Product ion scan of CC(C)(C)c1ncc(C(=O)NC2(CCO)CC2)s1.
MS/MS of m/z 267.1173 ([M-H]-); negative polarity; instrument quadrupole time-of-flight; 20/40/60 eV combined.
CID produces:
| Peak m/z | rel_int |
| :--- | :--- |
| 108.044 | 3 |
| 126.054 | 4 |
| 140.053 | 100 |
| 237.107 | 47 |
| 267.118 | 12 |
Collision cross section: 180.7
